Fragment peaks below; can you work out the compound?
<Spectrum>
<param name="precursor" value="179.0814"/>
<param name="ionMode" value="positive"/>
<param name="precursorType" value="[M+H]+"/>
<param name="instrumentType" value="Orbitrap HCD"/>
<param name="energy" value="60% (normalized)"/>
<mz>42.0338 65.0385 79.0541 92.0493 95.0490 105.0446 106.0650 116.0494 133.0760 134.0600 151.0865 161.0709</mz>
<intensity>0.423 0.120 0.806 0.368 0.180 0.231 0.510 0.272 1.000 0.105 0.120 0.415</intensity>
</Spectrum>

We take [M+H]+, so the intact neutral weighs 179.0814 - 1.0073 = 178.0741 Da.
Neutral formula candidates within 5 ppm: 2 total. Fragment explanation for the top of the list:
C9H10N2O2 -0.6 ppm, 100%
C4H11ClN6 +4.2 ppm, 9%
For C9H10N2O2, m/z 133.0760 corresponds to C8H9N2+; C4H11ClN6 offers no such fragment.
The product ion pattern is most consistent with C9H10N2O2 (mass error -0.6 ppm, RDBE 6).
Annotated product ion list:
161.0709 C9H9N2O+, loss of water (H2O)
151.0865 C8H11N2O+, loss of carbon monoxide (CO)
134.0600 C8H8NO+, loss of CH3NO
133.0760 C8H9N2+, loss of formic acid (or H2O + CO) (CH2O2)
116.0494 C8H6N+, loss of CH5NO2
106.0650 C7H8N+, loss of C2H3NO2
105.0446 C6H5N2+, loss of C3H6O2 (methyl acetate or propionic acid)
92.0493 C6H6N+, loss of C3H5NO2
Fragment-to-structure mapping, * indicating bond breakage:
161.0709 *C(=O)c1c(N)ncc2c1CCC2
133.0760 *c1c(N)ncc2c1CCC2
116.0494 *c1ncc2c(c1*)CCC2
The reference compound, c12cnc(N)c(C(=O)O)c1CCC2, has the formula C9H10N2O2.
